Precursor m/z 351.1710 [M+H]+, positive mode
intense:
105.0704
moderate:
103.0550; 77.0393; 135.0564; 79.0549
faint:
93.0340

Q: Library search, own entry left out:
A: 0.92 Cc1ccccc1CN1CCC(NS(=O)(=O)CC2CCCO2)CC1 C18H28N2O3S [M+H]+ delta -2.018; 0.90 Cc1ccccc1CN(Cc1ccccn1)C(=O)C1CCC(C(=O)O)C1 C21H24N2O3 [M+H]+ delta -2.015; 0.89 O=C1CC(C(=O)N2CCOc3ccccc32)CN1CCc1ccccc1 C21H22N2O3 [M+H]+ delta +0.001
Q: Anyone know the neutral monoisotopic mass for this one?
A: 350.1630
Q: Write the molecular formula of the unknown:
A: C21H22N2O3
Q: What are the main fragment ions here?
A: 135.0564 C7H7N2O+; 105.0704 C8H9+; 103.0550 C8H7+; 79.0549 C6H7+; 77.0393 C6H5+
Q: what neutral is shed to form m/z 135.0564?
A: C14H16O2
Q: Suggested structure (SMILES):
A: CC(c1ccccc1)c1nc(-c2ccc(OC3CCOCC3)cc2)no1
Q: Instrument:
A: Bruker timsTOF Pro 2
Q: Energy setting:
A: 60 eV
Q: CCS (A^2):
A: 194.3
